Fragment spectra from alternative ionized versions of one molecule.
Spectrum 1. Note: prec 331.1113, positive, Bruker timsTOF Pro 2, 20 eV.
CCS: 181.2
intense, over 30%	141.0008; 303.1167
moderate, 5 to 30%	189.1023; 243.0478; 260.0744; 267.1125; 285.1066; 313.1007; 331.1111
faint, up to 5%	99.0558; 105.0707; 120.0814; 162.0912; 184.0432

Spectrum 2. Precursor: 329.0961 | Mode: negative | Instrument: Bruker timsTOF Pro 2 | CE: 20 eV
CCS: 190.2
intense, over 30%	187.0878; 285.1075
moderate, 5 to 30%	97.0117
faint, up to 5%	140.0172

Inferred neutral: 330.1040 from 331.1113 as [M+H]+; 330.1034 from 329.0961 as [M-H]-
1. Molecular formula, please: C17H18N2O3S
2. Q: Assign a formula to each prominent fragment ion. from the [M+H]+ precursor, 313.1007 C17H17N2O2S+, 303.1167 C16H19N2O2S+, 260.0744 C14H14NO2S+, 189.1023 C11H13N2O+, 141.0008 C6H5O2S+
3. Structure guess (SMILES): Cc1cccc(C2C(=O)NCCN2Cc2csc(C(=O)O)c2)c1
